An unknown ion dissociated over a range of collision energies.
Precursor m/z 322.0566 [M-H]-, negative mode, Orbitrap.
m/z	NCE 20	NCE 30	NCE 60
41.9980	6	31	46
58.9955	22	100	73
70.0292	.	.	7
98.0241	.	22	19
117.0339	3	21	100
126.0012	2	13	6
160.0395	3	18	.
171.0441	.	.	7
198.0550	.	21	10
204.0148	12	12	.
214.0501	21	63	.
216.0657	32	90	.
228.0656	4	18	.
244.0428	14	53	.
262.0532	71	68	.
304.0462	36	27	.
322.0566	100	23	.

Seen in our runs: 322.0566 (C15H16NO3S2-) tops the low-energy scan, 117.0339 (C8H5O-) tops the high-energy scan.
MS2 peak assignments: 304.0462 C15H14NO2S2-; 262.0532 C13H12NO3S-; 244.0428 C13H10NO2S-; 228.0656 C13H10NO3-; 216.0657 C12H10NO3-; 214.0501 C12H8NO3-; 204.0148 C7H10NO2S2-; 198.0550 C12H8NO2-. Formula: C15H17NO3S2. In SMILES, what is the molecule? O=C(NCC1(O)CSCCSC1)c1cc2ccccc2o1.
